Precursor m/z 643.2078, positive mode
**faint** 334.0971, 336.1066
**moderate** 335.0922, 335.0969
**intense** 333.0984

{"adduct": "[2M+Na]+", "neutral_mass": "310.1084", "formula": "C15H19ClN2O3", "precursor_ion": "C30H38Cl2N4NaO6+", "instrument": "Bruker timsTOF Pro 2", "collision_energy": "20 eV", "ccs": "238.9"}
